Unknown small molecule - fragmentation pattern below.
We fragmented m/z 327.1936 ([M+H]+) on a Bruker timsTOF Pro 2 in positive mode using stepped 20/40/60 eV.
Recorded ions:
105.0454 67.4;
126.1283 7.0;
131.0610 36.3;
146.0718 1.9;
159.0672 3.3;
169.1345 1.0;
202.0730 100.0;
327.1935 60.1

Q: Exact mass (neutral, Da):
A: 326.1855
Q: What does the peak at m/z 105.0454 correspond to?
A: C6H5N2+
Q: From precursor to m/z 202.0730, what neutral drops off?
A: C8H15N
Q: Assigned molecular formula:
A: C17H22N6O
Q: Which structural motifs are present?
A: urea, pyridine
Q: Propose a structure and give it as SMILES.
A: O=C(NCc1nnc(-c2ccncc2)[nH]1)N1CC2(CCCCC2)C1
